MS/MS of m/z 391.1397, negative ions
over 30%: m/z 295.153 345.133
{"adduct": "[M+HCOO]-", "neutral_mass": "346.1416", "candidate_formulas": "C19H22O6 (-0.4 ppm), C11H25F2N4O2PS (+3.2 ppm), C20H18N4O2 (-4.3 ppm); 37 CHNOPSFCl formulas within 5 ppm", "formula": "C19H22O6", "class": "Lignans, neolignans and related compounds > Aryltetralin lignans > 9,9p-dihydroxyaryltetralin lignans", "np_class": "Shikimates and Phenylpropanoids > Lignans > Arylnaphthalene and aryltetralin lignans", "smiles": "c1c(O)c(OC)cc2c1C(c1ccc(O)c(O)c1)C(CO)C(CO)C2", "name": "Isotaxiresinol", "reported_from": "Taxus wallichiana, Taxus cuspidata, Taxus baccata", "instrument": "Orbitrap ID-X", "collision_energy": "NCE 30%"}
